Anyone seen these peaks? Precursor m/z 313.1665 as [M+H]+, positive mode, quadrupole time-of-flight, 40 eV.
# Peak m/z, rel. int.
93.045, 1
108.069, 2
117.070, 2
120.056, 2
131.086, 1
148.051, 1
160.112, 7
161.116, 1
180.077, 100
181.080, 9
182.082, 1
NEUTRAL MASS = 312.1586
CANDIDATE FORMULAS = C10H20N10S (-0.3 ppm), C8H22FN8O2P (+1.6 ppm), C17H20N4O2 (+1.9 ppm), C9H24N6O4S (+4.0 ppm), C11H22F2N4O4 (-5.4 ppm); 32 CHNOPSFCl formulas within 10 ppm
FORMULA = C17H20N4O2
RDBE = 10
SMILES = COC(=O)c1ccc(NCCN2CCc3ccccc3C2)nn1
